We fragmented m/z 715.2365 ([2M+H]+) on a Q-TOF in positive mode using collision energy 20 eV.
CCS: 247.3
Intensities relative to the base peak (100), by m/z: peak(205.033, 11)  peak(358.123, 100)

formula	C18H19N3O3S
precursor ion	C36H39N6O6S2+
smiles	COc1ccc2sc(C(=O)N3CCCCC3c3ncon3)c(C)c2c1
